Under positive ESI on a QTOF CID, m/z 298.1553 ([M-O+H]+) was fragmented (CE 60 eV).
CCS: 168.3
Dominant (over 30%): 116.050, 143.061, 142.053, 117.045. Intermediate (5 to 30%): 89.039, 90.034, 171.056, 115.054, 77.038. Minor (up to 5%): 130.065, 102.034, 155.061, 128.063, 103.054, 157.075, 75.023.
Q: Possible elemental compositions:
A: C17H19N3O3 (+0.9 ppm), C14H20FN3O4 (-2.7 ppm), C13H23F3NO2P (+3.5 ppm); 35 CHNOPSFCl formulas within 10 ppm
Q: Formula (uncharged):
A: C17H19N3O3
Q: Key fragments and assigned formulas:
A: 171.056 C10H7N2O+, 143.061 C9H7N2+, 142.053 C9H6N2+, 116.050 C8H6N+, 89.039 C7H5+
Q: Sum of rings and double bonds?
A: 10
Q: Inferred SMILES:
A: O=C(OCCN1CCCCC1=O)c1ccc(-n2ccnc2)cc1
